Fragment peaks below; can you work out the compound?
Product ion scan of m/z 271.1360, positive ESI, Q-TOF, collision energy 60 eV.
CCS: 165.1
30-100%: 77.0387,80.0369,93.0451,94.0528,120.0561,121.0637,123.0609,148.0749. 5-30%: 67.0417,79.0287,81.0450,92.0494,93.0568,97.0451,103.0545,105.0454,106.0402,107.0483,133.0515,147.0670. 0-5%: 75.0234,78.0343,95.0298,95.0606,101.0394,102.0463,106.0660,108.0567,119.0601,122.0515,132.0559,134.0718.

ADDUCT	[M+H]+
FORMULA	C15H15FN4
GROUPS	aniline nitrogen, benzene ring, pyridine, pyrazole, aryl fluoride
SMILES	Cc1ccc(F)c(CNc2cnc3n[nH]c(C)c3c2)c1
NAME	N-[(2-fluoro-5-methylphenyl)methyl]-3-methyl-1H-pyrazolo[3,4-b]pyridin-5-amine
